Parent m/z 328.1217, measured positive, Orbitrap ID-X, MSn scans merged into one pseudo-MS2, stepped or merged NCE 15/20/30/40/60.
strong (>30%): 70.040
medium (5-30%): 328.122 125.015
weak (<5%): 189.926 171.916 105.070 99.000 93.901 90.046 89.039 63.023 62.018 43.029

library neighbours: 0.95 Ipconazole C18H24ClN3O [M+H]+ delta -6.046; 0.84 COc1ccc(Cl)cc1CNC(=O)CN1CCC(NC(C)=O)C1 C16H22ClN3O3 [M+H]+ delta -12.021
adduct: [M+H]+
candidate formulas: C10H20Cl2FN7 (+0.9 ppm), C11H17F4N5S (+1.1 ppm), C14H19FN3O3P (-1.2 ppm), C18H18ClN3O (+1.8 ppm); 24 CHNOPSFCl formulas within 5 ppm
formula: C18H18ClN3O
fragments: 125.015 C7H6Cl+, 105.070 C8H9+, 70.040 C2H4N3+
diagnostic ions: 125.015 = chlorobenzyl
class: Linear 1,3-diarylpropanoids
smiles: CC(O)(c1ccccc1)C(Cc1ccc(Cl)cc1)n1cncn1
name: Brassinazole
